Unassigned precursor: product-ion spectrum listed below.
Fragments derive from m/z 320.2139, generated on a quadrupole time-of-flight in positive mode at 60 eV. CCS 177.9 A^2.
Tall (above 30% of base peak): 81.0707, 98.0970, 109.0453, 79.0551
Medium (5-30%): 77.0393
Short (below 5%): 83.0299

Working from [M+H]+: M = 320.2139 - 1.0073 = 319.2066 Da.
13 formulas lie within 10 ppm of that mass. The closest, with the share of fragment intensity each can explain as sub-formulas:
C15H27F2N3O2 -1.6 ppm, 79%
C18H26FN3O +2.0 ppm, 100%
C16H31FNO2P -3.2 ppm, 79%
C11H23F2N9 +6.8 ppm, 100%
Explained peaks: C18H26FN3O ties C11H23F2N9. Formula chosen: C18H26FN3O (+2.0 ppm, RDBE 7).
Peak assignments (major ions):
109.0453 C7H6F+, loss of C11H21N3O; fluorobenzyl
98.0970 C6H12N+, loss of C12H15FN2O
81.0707 C6H9+, loss of C12H18FN3O
The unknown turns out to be rac-1-[(1R,2R)-2-aminocyclohexyl]-3-[3-(3-fluorophenyl)cyclopentyl]urea; its formula is C18H26FN3O and its SMILES is c1(F)cccc(C2CCC(NC(=O)NC3CCCCC3N)C2)c1.
